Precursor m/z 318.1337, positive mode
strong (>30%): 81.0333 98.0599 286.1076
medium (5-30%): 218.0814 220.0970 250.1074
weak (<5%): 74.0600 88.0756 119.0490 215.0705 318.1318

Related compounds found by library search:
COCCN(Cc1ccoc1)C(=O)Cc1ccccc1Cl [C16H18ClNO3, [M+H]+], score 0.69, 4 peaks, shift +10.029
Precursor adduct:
[M+H]+
Elemental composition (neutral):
C17H19NO5
Identify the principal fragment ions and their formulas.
286.1076 C16H16NO4+; 250.1074 C13H16NO4+; 220.0970 C12H14NO3+; 218.0814 C12H12NO3+; 98.0599 C5H8NO+; 88.0756 C4H10NO+; 81.0333 C5H5O+
Which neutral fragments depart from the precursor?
CH4O (methanol) to 286.1076
What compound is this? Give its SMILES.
C(COC)N(Cc1ccoc1)C(=O)C1COc2ccccc2O1
Which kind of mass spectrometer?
Orbitrap ID-X
Collision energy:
NCE 20%
